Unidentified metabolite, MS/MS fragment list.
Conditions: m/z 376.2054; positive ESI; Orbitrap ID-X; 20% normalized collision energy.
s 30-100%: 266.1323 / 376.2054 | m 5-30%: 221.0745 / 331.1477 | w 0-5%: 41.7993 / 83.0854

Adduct [M+H]+ -> M = 376.2054 - 1.0073 = 375.1981 Da
formula_candidates=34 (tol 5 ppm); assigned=C20H29N3O2S; error=+0.2 ppm; rdbe=8
My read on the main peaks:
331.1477 C18H23N2O2S+, loss of dimethylamine or ethylamine (C2H7N)
266.1323 C13H20N3OS+, loss of C7H10O
221.0745 C11H13N2OS+, loss of C9H17NO
83.0854 C6H11+, loss of C14H19N3O2S
Annotated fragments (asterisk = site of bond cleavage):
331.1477 *CCCN(C(=O)C1CCCCC1)c1nc2cc(OC)ccc2s1
266.1323 *N(CCCN(C)C)c1nc2cc(OC)ccc2s1
221.0745 *CCCN(*)c1nc2cc(OC)ccc2s1
83.0854 *C1CCCCC1
The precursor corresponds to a C20H29N3O2S species with structure COc1ccc2sc(N(CCCN(C)C)C(=O)C3CCCCC3)nc2c1.
Heads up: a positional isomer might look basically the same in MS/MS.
